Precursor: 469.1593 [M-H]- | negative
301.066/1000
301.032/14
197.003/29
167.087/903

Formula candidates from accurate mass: C28H26N2O3S (+0.3 ppm), C18H24F2N8O3S (+1.2 ppm), C17H35Cl2F2N2O4P (-2.9 ppm), C21H23FN8O2S (+3.6 ppm), C12H26F4N8O5S (-3.7 ppm); 151 CHNOPSFCl formulas within 5 ppm
Molecular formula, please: C28H26N2O3S
Any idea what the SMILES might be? O=C(Nc1ccc(S(=O)(=O)NCCc2ccccc2)cc1)C(c1ccccc1)c1ccccc1
Which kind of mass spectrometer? Orbitrap ID-X
Which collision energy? NCE 30%
